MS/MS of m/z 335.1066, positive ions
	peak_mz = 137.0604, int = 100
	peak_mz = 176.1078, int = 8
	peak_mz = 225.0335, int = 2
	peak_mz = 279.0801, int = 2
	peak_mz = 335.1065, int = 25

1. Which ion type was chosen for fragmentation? [M+H]+
2. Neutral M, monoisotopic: 334.0987
3. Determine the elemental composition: C16H18N2O4S
4. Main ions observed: 176.1078 C11H14NO+; 137.0604 C8H9O2+
5. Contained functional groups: ester, amide, methoxy, furan, thiazole
6. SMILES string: c1(CC)oc(C(=O)N(c2ncc(C(=O)OC)s2)C2CC2)cc1C
7. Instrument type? Bruker timsTOF Pro 2
8. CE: 20 eV
9. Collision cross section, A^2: 177.1
